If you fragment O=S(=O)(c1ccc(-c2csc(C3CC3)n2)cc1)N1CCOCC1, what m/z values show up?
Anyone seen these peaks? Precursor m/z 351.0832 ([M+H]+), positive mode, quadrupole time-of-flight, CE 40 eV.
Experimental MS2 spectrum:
ABUNDANT (> 30 %) at m/z 200.053 [C12H10NS+]; 201.061.
LESS ABUNDANT (5–30 %) at m/z 134.019; 216.049; 351.084 [C16H19N2O3S2+].
LOW ABUNDANCE (≤ 5 %) at m/z 175.045 [C10H9NS+].
CCS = 188.8
